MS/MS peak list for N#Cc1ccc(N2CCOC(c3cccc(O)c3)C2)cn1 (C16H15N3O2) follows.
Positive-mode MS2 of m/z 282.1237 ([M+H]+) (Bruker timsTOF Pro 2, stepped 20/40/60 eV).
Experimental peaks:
{"peaks": [[91.0548, 34, "C7H7+"], [105.0451, 68, "C6H5N2+"], [119.0611, 66, "C7H7N2+"], [132.0561, 102, "C7H6N3+"], [146.0719, 150, "C8H8N3+"], [174.0670, 31, "C9H8N3O+"], [238.0991, 38, "C14H12N3O+"], [282.1248, 1000, "C16H16N3O2+"]]}
